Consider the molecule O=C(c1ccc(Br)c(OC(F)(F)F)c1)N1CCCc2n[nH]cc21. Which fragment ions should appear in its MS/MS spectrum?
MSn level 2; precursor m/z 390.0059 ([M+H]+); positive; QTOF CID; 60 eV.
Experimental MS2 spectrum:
mass = 94.022 152.934 169.937 172.940 200.947 238.932 266.929
Relative = 15.9 3.5 2.6 100.0 23.6 15.0 54.3
